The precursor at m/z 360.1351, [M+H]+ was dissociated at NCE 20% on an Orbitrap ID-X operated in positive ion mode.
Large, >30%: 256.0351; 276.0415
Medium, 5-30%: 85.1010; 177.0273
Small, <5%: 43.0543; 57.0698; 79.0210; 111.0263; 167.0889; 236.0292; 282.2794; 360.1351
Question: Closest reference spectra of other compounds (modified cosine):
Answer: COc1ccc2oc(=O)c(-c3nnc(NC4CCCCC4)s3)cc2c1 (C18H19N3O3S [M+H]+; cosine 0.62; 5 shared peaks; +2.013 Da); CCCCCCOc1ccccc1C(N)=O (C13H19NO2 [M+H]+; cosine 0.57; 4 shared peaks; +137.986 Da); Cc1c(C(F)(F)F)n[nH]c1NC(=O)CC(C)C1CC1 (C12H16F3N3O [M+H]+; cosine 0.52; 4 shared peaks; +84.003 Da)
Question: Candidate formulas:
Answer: C14H23ClN5O2P (+0.1 ppm), C16H20F3N3OS (-0.3 ppm), C20H22ClNO3 (-2.8 ppm), C12H22N7O2PS (-4.2 ppm); 44 CHNOPSFCl formulas within 5 ppm
Question: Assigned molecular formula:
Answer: C16H20F3N3OS
Question: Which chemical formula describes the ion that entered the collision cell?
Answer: C16H21F3N3OS+
Question: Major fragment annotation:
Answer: 276.0415 C10H9F3N3OS+; 256.0351 C10H8F2N3OS+; 177.0273 C6H4F3N2O+; 167.0889 C10H15S+; 85.1010 C6H13+
Question: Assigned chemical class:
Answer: Organoheterocyclic compounds > Azoles > Pyrazoles
Question: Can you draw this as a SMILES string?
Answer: CC(C)CC(C)c1sccc1NC(=O)c1cn(C)nc1C(F)(F)F
Question: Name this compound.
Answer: Penthiopyrad
